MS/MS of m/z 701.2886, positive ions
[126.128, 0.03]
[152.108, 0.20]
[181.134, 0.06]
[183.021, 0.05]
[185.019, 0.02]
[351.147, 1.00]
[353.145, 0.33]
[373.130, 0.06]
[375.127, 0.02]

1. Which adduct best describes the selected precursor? [2M+H]+
2. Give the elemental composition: C18H23ClN2O3
3. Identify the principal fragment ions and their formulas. 351.147 C18H24ClN2O3+; 181.134 C10H17N2O+; 152.108 C9H14NO+
4. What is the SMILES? O=C(NCc1cc(Cl)c2c(c1)OCCO2)N1CCC2(CCCC2)C1
5. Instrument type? Bruker timsTOF Pro 2
6. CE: 40 eV
7. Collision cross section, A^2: 260.7
